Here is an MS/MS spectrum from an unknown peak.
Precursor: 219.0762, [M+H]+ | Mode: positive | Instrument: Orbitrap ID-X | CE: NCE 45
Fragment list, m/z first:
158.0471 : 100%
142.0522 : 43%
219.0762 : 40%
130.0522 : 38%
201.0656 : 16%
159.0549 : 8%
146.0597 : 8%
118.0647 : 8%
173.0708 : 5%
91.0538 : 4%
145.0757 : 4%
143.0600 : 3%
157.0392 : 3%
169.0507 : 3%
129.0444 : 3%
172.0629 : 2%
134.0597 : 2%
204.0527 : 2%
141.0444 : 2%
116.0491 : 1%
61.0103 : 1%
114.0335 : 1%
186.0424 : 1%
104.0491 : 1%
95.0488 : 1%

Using [M+H]+, the arithmetic 219.0762 - 1.0073 gives 218.0689 Da for M.
Exam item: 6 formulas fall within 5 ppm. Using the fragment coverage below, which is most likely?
C9H12F2N2S 0.0 ppm, 6%
C11H10N2O3 -1.0 ppm, 98%
C8H14ClF3O +1.8 ppm, 0%
C7H14F3O2P +2.6 ppm, 0%
C6H10F4N2O2 +5.0 ppm, 1%
Anyone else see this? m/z 158.0471 fits C9H6N2O+ from C11H10N2O3 but nothing from C9H12F2N2S.
Formula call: C11H10N2O3 | -1.0 ppm | RDBE 8
Fragment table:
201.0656 C11H9N2O2+, loss of water (H2O)
173.0708 C10H9N2O+, loss of formic acid (or H2O + CO) (CH2O2)
159.0549 C9H7N2O+, loss of C2H4O2
158.0471 C9H6N2O+, loss of C2H5O2
145.0757 C9H9N2+, loss of C2H2O3
143.0600 C9H7N2+, loss of C2H4O3
142.0522 C9H6N2+, loss of C2H5O3
130.0522 C8H6N2+, loss of C3H5O3
91.0538 C7H7+, loss of C4H4N2O3
Which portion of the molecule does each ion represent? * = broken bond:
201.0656 *C(=O)c1ccn(-c2ccc(OC)cc2)n1
173.0708 *c1ccn(-c2ccc(OC)cc2)n1
159.0549 *Oc1ccc(-n2ccc(*)n2)cc1
158.0471 *Oc1ccc(-n2ccc(*)n2)cc1
The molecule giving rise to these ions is COc1ccc(-n2ccc(C(=O)O)n2)cc1 (C11H10N2O3).
